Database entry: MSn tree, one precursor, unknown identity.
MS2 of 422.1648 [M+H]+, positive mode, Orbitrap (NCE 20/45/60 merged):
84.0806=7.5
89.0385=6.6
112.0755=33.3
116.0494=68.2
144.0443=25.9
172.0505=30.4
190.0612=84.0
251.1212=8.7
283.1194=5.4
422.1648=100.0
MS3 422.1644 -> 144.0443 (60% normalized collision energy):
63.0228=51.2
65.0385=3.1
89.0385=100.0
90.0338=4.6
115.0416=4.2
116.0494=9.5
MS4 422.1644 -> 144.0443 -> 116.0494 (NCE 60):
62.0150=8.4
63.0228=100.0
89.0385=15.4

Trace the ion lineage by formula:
C22H24N5O2S+ -(C13H18N4OS)-> C9H6NO+ -(CO)-> C8H6N+
1. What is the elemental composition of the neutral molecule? C22H23N5O2S
2. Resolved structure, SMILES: CSc1cccc(NC(=O)C2CCN(C(=O)c3cc(-c4ccncc4)n[nH]3)CC2)c1
3. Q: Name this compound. N-[3-(METHYLSULFANYL)PHENYL]-1-[5-(PYRIDIN-4-YL)-1H-PYRAZOLE-3-CARBONYL]PIPERIDINE-4-CARBOXAMIDE
